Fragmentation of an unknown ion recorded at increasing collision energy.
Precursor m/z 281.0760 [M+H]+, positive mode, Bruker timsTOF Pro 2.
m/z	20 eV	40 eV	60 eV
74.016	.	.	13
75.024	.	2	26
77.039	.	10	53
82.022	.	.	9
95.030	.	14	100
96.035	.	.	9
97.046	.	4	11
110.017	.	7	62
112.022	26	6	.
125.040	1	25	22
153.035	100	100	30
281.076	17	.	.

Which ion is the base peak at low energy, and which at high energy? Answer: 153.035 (C8H6FO2+) and 95.030 (C6H4F+), respectively.
{"fragments": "153.035 C8H6FO2+; 125.040 C7H6FO+; 110.017 C6H3FO+; 97.046 C6H6F+; 95.030 C6H4F+", "formula": "C13H13FN2O2S", "smiles": "COc1ccc(C(=O)NCc2csc(C)n2)cc1F"}
